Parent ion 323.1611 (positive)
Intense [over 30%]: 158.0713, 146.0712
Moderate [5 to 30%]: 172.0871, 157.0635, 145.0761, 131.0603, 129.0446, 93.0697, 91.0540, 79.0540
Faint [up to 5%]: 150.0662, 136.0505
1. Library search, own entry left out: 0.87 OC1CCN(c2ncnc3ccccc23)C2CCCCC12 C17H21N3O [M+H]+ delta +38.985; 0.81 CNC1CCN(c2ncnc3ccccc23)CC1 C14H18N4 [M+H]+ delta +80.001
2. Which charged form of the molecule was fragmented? [M+H]+
3. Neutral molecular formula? C17H18N6O
4. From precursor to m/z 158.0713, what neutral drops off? C8H11N3O
5. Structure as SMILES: O=c1[nH]nc(C2C(C3CC3)CCN2c2ncnc3ccccc23)[nH]1
6. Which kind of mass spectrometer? Orbitrap ID-X
7. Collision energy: 60% (normalized)
